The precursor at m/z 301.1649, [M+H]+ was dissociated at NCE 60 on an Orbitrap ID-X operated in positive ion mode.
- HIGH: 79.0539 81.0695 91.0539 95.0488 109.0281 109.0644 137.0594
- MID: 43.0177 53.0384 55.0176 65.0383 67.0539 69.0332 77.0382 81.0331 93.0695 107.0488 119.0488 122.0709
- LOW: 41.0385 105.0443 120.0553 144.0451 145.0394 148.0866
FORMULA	C16H20N4O2
SMILES	CC(C)c1ccoc1C(=O)N1CCN(c2cccnn2)CC1
